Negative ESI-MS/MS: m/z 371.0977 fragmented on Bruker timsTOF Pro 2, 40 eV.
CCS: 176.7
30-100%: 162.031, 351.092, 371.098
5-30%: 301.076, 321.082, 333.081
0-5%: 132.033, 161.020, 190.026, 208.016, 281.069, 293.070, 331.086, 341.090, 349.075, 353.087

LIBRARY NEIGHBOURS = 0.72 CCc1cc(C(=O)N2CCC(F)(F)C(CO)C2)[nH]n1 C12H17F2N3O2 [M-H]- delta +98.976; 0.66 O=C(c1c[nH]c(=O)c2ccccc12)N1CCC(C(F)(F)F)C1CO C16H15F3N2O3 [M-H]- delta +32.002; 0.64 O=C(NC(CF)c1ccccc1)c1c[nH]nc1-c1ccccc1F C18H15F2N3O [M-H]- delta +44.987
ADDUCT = [M-H]-
CANDIDATE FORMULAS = C15H15F3N4O4 (+1.2 ppm), C13H23ClF2N4S2 (+7.8 ppm), C13H22F6OS2 (+9.0 ppm), C11H19F3N6OS2 (+9.6 ppm); 132 CHNOPSFCl formulas within 10 ppm
FORMULA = C15H15F3N4O4
PRECURSOR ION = C15H14F3N4O4-
FRAGMENTS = 351.092 C15H13F2N4O4-; 162.031 C7H4N3O2-; 132.033 C7H4N2O-
SMILES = n1[nH]c2ccc([N+](=O)[O-])cc2c1C(=O)N1CCC(C(F)(F)F)C(CO)C1
